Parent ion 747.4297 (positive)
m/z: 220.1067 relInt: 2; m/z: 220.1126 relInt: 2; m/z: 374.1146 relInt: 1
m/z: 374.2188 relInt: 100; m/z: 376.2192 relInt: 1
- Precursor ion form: [2M+H]+
- Based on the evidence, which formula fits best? C19H27N5O3
- Exercise: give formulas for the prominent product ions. 374.2188 C19H28N5O3+
- What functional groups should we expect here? amide, lactam, pyrazole
- Inferred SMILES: Cc1noc(C)c1CC(C)NC(=O)C1CCC(=O)N(C)C1c1cnn(C)c1
- Which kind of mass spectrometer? Bruker timsTOF Pro 2
- Which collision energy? 20 eV
- CCS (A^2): 279.9
